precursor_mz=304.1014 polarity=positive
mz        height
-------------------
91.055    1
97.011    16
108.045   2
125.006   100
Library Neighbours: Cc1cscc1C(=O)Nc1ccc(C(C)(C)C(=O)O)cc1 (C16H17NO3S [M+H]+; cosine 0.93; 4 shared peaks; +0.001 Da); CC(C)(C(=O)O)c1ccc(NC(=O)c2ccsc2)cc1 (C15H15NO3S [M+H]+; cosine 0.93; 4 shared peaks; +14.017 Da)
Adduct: [M+H]+
Candidate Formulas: C14H11F2N5O (+3.2 ppm), C16H17NO3S (+4.0 ppm), C12H17NO8 (-4.3 ppm), C8H22ClN5OS2 (-4.3 ppm), C12H21Cl2F2NO (-8.9 ppm); 43 CHNOPSFCl formulas within 10 ppm
Formula: C16H17NO3S
Name: 2-methyl-2-[4-(5-methylthiophene-2-amido)phenyl]propanoic acid
Smiles: c1(C(=O)Nc2ccc(C(C)(C)C(=O)O)cc2)ccc(C)s1
Instrument: Bruker timsTOF Pro 2
Collision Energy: 60 eV
Ccs: 175.5
